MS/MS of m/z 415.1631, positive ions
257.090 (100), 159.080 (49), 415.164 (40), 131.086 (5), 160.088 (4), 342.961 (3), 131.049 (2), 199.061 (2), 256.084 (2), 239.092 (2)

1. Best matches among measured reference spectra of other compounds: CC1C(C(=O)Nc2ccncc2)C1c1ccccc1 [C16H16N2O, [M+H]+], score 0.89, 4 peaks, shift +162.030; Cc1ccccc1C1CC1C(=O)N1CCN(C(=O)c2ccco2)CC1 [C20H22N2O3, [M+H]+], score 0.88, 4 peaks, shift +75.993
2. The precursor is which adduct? [M+Na]+
3. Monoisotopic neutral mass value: 392.1736
4. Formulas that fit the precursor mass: C23H24N2O4 (+0.7 ppm), C21H26F2N2OS (+1.2 ppm), C23H24F4O (-6.2 ppm), C21H23F3N2O2 (+6.9 ppm), C19H26FN4O2P (-9.8 ppm); 110 CHNOPSFCl formulas within 10 ppm
5. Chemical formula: C23H24N2O4
6. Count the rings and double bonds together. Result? 13
7. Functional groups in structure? amide, lactam, benzene ring, furan
8. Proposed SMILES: Cc1c(C(C)NC(=O)COc2ccc(N3CCCC3=O)cc2)oc2ccccc12
9. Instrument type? Bruker timsTOF Pro 2
10. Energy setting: 40 eV
11. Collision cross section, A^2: 184.7
